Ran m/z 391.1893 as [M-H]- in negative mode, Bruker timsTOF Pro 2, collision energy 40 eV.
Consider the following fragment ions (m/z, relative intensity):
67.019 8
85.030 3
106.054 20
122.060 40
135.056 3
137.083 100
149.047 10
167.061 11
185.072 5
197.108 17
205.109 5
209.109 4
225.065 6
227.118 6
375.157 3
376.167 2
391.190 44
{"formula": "C21H24N6O2", "smiles": "CN(C)c1ncc(NC(=O)C2CCOC2c2cnn(Cc3ccccc3)c2)cn1"}
